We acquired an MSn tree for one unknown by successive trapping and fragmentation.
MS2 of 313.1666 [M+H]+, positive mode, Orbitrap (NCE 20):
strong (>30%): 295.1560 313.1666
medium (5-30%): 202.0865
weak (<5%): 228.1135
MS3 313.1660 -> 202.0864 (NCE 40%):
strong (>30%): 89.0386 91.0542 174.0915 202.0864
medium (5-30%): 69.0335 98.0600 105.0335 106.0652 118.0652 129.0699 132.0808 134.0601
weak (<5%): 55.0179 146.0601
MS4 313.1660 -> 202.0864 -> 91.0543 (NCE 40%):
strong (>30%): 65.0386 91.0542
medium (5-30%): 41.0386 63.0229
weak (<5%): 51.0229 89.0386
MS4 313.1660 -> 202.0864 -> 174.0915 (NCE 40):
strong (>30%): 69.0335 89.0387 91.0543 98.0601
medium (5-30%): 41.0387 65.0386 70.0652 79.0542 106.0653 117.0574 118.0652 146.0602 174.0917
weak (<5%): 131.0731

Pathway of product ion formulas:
C17H21N4O2+ -(C5H9N3)-> C12H12NO2+ -(C5H5NO2)-> C7H7+
C17H21N4O2+ -(C5H9N3)-> C12H12NO2+ -(CO)-> C11H12NO+
formula	C17H20N4O2
smiles	Cc1[nH]nc(NC(=O)c2ccc(CN3CCCC3=O)cc2)c1C
